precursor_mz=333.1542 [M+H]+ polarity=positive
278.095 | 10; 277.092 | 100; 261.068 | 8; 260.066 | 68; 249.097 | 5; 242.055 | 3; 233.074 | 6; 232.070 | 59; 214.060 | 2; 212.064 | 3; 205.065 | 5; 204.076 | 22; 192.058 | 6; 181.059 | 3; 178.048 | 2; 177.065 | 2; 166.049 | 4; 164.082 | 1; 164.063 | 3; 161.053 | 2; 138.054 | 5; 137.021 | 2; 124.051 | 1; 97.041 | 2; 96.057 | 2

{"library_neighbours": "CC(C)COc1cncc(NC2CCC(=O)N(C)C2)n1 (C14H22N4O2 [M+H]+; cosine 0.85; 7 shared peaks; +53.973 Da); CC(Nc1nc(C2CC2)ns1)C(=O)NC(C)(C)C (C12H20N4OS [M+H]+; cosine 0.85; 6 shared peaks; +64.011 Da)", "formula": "C14H19F3N4O2", "fragments": "277.092 C10H12F3N4O2+, 260.066 C10H9F3N3O2+, 232.070 C9H9F3N3O+, 204.076 C10H10N3O2+, 138.054 C5H7F3N+", "rdbe": "6", "smiles": "n1c(OCC(C)C)cncc1N1CC(C(N)=O)C(C(F)(F)F)C1", "instrument": "Bruker timsTOF Pro 2", "collision_energy": "40 eV", "ccs": "178.4"}
